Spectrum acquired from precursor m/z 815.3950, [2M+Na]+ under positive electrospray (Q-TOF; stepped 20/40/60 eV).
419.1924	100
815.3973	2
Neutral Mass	396.2025
Formula	C21H27F3N2O2
